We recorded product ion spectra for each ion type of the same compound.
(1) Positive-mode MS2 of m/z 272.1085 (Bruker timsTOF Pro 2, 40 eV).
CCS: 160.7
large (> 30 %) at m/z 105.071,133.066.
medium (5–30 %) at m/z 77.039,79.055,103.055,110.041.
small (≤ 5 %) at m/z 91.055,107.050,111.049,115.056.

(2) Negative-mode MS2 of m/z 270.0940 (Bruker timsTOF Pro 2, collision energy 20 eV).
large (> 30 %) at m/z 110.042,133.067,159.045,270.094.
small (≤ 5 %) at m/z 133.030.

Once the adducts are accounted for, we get 271.1012 from 272.1085 as [M+H]+, 271.1013 from 270.0940 as [M-H]-.
1. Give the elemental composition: C16H14FNO2
2. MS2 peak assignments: from the [M-H]- precursor, 159.045 C10H7O2-; 110.042 C6H5FN-
3. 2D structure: O=C(Nc1ccc(F)cc1)C1CCOc2ccccc21
